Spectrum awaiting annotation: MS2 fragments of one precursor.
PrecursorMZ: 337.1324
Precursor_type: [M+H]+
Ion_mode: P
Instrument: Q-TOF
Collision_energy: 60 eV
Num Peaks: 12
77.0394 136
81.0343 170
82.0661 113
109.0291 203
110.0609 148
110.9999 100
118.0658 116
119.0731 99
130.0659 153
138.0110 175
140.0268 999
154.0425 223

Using [M+H]+, the arithmetic 337.1324 - 1.0073 gives 336.1251 Da for M.
With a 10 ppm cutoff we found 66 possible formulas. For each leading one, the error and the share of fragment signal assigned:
C15H20N4O3S -1.5 ppm, 100%
C17H21ClN2O3 +3.1 ppm, 100%
C16H21N2O4P +3.7 ppm, 100%
C15H17FN4O4 +5.2 ppm, 100%
Tie-break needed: C17H21ClN2O3 = C15H20N4O3S on fragment coverage. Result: C17H21ClN2O3 (+3.1 ppm, RDBE 8).
Top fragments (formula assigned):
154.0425 C8H9ClN+, loss of C9H13NO3
140.0268 C7H7ClN+, loss of C10H15NO3
138.0110 C7H5ClN+, loss of C10H17NO3
109.0291 C6H5O2+, loss of C11H17ClN2O
81.0343 C5H5O+, loss of C12H17ClN2O2
Confirmed: c1(Cl)ccccc1N1CCCN(C(=O)CC2COC(=O)C2)CC1 (C17H21ClN2O3).
